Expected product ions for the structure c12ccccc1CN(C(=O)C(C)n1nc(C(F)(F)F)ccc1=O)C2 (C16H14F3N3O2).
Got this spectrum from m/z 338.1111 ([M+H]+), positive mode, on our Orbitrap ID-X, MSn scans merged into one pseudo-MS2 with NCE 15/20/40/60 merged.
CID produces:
Product m/z:
120.0806 191.0427 219.0376 165.0270 93.0698 91.0541 145.0207 69.0134 97.0083 77.0385 65.0385 338.1114 95.0491 51.0229 117.0145 150.0161 68.9945 105.0446
abundance:
100 97 65 37 27 14 13 11 10 9 7 6 6 6 4 2 2 2
